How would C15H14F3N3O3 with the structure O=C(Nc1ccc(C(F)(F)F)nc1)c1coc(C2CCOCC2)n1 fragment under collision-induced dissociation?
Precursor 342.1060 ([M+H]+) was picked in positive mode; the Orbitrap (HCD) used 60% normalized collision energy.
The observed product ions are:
67.054/57(C5H7+)  79.054/51  94.065/93(C6H8N+)  96.080/39(C6H10N+)  106.065/53(C7H8N+)  122.060/54(C7H8NO+)  124.075/34(C7H10NO+)  134.060/29(C8H8NO+)  150.055/76(C8H8NO2+)  152.070/42(C8H10NO2+)  187.031/100  189.027/71(C7H4F3N2O+)
